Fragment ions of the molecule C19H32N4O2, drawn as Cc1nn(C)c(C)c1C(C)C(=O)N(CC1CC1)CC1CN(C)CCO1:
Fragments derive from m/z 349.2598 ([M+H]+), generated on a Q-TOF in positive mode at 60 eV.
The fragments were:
| m/z | rel. int. | ion |
|---|---|---|
| 80.050 | 45 | C5H6N+ |
| 81.058 | 53 | C5H7N+ |
| 96.081 | 31 | C6H10N+ |
| 109.077 | 31 | C6H9N2+ |
| 121.077 | 25 | C7H9N2+ |
| 122.085 | 74 | C7H10N2+ |
| 137.108 | 999 | C8H13N2+ |
CCS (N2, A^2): 182.7
